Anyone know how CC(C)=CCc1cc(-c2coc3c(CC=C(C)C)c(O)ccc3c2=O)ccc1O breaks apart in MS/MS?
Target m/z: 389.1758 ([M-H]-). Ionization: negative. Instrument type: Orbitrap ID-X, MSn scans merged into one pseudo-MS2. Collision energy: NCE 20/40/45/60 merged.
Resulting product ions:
m/z = 278.0568,279.0646,333.1111,334.1188,389.1734
rel. int. = 3,2,7,54,100
